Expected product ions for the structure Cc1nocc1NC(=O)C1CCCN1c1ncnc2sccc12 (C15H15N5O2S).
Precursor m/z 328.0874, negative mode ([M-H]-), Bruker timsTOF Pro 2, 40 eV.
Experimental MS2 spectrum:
80.050[8%] = C5H6N-
97.040[15%] = C4H5N2O-
107.992[2%]
108.063[4%]
109.003[11%] = C4HN2O2-
123.002[8%]
124.028[21%]
135.002[11%] = C6H3N2S-
149.020[10%] = C7H5N2S-
150.013[100%] = C6H4N3S-
175.009[3%] = C7H3N4S-
176.028[16%] = C8H6N3S-
202.009[3%] = C9H4N3OS-
218.004[4%]
